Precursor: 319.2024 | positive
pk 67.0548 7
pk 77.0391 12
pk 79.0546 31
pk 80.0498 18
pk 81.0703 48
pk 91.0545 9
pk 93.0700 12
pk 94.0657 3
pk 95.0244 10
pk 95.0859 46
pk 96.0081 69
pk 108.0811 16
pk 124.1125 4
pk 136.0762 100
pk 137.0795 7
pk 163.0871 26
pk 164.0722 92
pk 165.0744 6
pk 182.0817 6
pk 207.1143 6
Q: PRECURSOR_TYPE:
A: [M+H]+
Q: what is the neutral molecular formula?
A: C18H26N2O3
Q: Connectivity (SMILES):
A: O=C(c1coc(C2CCCC2)n1)N1CCOC2(CCCCC2)C1
Q: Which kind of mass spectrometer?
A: Bruker timsTOF Pro 2
Q: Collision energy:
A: 60 eV
Q: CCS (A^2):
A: 181.1
